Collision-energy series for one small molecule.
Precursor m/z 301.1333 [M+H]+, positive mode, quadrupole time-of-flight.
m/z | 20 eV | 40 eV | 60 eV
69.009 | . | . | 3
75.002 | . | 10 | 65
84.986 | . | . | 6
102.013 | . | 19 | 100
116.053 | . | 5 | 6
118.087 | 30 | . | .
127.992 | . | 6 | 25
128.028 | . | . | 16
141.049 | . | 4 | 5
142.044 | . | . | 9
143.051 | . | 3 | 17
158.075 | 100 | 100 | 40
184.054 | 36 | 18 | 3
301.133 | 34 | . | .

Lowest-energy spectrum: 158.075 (C6H12N3S+) on top. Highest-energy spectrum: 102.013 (C2H4N3S+) on top.
FRAGMENTS: 184.054 C7H10N3OS+; 158.075 C6H12N3S+; 127.992 C3H2N3OS+; 118.087 C5H12NO2+; 102.013 C2H4N3S+
FORMULA: C12H20N4O3S
SMILES: CC(C)(C)c1nnc(NC(=O)NC2(CO)CCOC2)s1
